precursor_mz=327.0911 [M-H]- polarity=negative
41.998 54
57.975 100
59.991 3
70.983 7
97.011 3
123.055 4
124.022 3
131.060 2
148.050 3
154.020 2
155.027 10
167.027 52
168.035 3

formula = C16H16N4O2S
fragments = 168.035 C7H8N2OS-, 167.027 C7H7N2OS-, 155.027 C6H7N2OS-, 123.055 C6H7N2O-, 41.998 CNO-
rdbe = 11
smiles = Cc1ccc(-c2noc(CSc3nc(=O)c(C)c(C)[nH]3)n2)cc1
instrument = Orbitrap ID-X
collision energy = NCE 60
